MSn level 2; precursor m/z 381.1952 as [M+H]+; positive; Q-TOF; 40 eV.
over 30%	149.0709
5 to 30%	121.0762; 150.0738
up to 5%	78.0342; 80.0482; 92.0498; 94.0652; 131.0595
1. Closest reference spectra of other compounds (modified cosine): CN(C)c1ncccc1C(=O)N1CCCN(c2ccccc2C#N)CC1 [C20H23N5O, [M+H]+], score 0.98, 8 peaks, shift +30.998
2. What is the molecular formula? C18H28N4O3S
3. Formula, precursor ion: C18H29N4O3S+
4. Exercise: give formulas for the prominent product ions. 149.0709 C8H9N2O+, 121.0762 C7H9N2+, 78.0342 C5H4N+
5. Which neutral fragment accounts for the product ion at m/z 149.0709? C10H20N2O2S
6. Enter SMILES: CN(C)c1ncccc1C(=O)N1CCCC(S(=O)(=O)NC2CCCC2)C1
7. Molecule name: N-cyclopentyl-1-[2-(dimethylamino)pyridine-3-carbonyl]piperidine-3-sulfonamide
